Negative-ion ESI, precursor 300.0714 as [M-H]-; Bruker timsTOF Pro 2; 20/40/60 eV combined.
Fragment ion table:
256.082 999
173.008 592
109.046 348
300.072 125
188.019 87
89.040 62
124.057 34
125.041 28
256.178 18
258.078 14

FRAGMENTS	256.082 C12H15FNO2S-; 188.019 C7H7FNO2S-; 173.008 C7H6FO2S-; 109.046 C7H6F-
FORMULA	C13H16FNO4S
GROUPS	carboxylic acid, sulfonamide, benzene ring, pyrrolidine, aryl fluoride
SMILES	Cc1cc(F)cc(S(=O)(=O)N2CC(C)C(C(=O)O)C2)c1
